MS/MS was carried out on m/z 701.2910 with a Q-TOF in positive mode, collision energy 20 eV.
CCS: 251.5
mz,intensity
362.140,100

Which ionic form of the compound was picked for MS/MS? [2M+Na]+
Candidate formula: C17H25NO4S
MS2 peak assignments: 362.140 C17H25NNaO4S+
